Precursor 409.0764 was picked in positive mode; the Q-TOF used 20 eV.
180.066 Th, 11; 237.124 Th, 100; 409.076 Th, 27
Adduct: [M+H]+
Formula: C18H21BrN2O4
Smiles: CC(CNC(=O)c1coc(C2CCOCC2)n1)Oc1cccc(Br)c1
